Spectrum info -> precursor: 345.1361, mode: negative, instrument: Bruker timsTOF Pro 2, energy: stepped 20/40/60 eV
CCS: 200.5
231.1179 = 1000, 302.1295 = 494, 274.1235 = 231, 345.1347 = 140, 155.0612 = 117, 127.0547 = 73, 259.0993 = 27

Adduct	[M-H]-
Neutral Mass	346.1430
Formula	C20H18N4O2
Fragments	302.1295 C19H16N3O-, 155.0612 C10H7N2-
Rdbe	14
Smiles	CC(NC(=O)c1cnnc(-c2ccccc2)c1)(C(N)=O)c1ccccc1
